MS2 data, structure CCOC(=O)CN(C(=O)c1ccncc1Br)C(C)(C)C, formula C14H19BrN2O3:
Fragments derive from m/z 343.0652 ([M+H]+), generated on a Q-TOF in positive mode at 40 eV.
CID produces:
MZ  abundance  ion
156.9527  14  C5H4BrN+
184.9475  13  C6H4BrNO+
212.9664  100  C7H6BrN2O+
240.9619  2  C8H6BrN2O2+
258.9723  15  C8H8BrN2O3+
287.0033  9  C10H12BrN2O3+
CCS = 172.2
